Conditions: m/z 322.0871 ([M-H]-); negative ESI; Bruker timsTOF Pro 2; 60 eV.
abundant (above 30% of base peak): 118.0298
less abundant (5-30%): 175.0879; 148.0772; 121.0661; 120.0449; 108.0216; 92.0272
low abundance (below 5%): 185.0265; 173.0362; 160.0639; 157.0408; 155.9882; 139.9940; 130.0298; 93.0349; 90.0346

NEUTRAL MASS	323.0940
FORMULA	C14H17N3O4S
GROUPS	aniline nitrogen, sulfonamide, benzene ring, pyrimidine
SMILES	CCOc1ccc(S(=O)(=O)Nc2cncn(CC)c2=O)cc1
